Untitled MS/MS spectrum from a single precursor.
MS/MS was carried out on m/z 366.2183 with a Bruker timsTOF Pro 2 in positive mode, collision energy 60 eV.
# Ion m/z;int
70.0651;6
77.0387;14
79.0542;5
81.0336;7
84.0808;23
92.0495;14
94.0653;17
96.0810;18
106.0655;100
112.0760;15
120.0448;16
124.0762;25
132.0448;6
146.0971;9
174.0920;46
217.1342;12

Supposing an [M+H]+ ion, M works out to 366.2183 - 1.0073 = 365.2110 Da.
The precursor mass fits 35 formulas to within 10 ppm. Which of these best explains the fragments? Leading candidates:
C19H28FN3O3 -1.2 ppm, 100%
C22H27N3O2 +1.9 ppm, 100%
C20H32NO3P -2.6 ppm, 96%
C15H24FN9O +6.1 ppm, 100%
C19H31N3O2S -7.3 ppm, 100%
Result: C22H27N3O2 (+1.9 ppm, RDBE 11). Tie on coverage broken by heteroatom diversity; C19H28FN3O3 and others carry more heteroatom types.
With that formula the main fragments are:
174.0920 C11H12NO+, loss of C11H16N2O
124.0762 C7H10NO+, loss of C15H18N2O
120.0448 C7H6NO+, loss of C15H22N2O
112.0760 C6H10NO+, loss of C16H18N2O
106.0655 C7H8N+, loss of C15H20N2O2
96.0810 C6H10N+, loss of C16H18N2O2
94.0653 C6H8N+, loss of C16H20N2O2
92.0495 C6H6N+, loss of C16H22N2O2
84.0808 C5H10N+, loss of C17H18N2O2; tetrahydropyridinium (piperidine type)
Each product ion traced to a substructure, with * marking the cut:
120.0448 *C(=O)Nc1ccccc1
112.0760 *C(=O)C1CCCN(*)C1
106.0655 *CN(*)c1ccccc1
96.0810 *CN1CCCC(*)C1
Compound: 1-{[ethyl(phenyl)carbamoyl]methyl}-N-phenylpiperidine-3-carboxamide. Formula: C22H27N3O2. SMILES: CCN(C(=O)CN1CCCC(C(=O)Nc2ccccc2)C1)c1ccccc1.
